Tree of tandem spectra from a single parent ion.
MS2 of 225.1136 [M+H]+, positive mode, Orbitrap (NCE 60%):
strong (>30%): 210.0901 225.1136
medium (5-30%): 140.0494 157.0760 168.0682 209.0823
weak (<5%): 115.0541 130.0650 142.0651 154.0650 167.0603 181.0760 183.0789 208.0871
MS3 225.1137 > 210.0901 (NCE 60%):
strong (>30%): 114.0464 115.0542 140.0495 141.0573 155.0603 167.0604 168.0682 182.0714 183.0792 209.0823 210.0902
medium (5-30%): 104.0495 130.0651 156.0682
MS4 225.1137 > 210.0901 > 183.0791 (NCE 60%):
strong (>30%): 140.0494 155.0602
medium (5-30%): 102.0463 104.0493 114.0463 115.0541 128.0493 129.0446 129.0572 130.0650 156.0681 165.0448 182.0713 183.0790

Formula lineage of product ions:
C13H13N4+ -(CH3)-> C12H10N4+ -(CHN)-> C11H9N3+
1. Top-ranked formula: C13H12N4
2. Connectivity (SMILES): c1(N)nc2ncc(-c3ccccc3)cc2n1C
3. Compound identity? PhIP
